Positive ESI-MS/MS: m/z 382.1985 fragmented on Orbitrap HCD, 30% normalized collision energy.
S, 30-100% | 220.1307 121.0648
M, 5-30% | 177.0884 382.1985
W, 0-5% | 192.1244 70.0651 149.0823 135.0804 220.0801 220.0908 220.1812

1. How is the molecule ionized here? [M+H]+
2. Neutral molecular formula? C19H23N7O2
3. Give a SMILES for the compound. COc1ccc(CCC(=O)N2CCN(c3ncnc4c3nnn4C)CC2)cc1
